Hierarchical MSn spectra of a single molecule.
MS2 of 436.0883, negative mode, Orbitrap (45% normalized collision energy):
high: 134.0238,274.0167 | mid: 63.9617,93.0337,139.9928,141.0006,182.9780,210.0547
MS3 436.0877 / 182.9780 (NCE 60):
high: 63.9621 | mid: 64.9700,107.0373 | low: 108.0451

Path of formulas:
C20H22NO6S2-, minus C16H15NO2 gives C4H7O4S2-
Adduct: [M-H]-
Formula: C20H23NO6S2
Smiles: c1cccc(NC(=O)c2ccc(S(=O)(=O)C3CCS(=O)(=O)C3)cc2)c1OC(C)C
